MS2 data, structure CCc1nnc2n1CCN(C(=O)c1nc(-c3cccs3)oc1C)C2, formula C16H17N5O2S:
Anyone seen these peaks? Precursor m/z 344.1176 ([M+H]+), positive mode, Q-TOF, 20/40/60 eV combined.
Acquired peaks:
strong (>30%): 122.0063 [C6H4NS+] 192.0121 [C9H6NO2S+] 344.1181 [C16H18N5O2S+]
medium (5-30%): 94.9951 150.0014 [C7H4NOS+] 153.1139 [C7H13N4+] 164.0170 [C8H6NOS+]
weak (<5%): 124.0023 194.0091
CCS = 184.7
